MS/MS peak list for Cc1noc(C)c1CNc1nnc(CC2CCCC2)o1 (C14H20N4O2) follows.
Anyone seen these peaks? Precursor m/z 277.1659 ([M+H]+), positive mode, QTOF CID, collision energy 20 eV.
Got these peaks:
110.060 <1.000> = C6H8NO+
168.113 <0.906> = C8H14N3O+
277.166 <0.093> = C14H21N4O2+
68.050 <0.087> = C4H6N+
151.087 <0.037> = C8H11N2O+
Collision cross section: 170.8
